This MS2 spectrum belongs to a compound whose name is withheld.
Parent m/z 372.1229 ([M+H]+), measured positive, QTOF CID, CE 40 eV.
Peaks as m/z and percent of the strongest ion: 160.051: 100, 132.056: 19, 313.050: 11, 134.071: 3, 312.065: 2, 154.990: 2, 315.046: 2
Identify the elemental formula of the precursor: C18H19ClN5O2+. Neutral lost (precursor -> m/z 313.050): C3H9N. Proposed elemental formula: C18H18ClN5O2. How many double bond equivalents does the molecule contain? 12. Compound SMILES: CCCNC(=O)c1ccc(NC(=O)c2cncc3ncn(C)c23)cc1Cl.
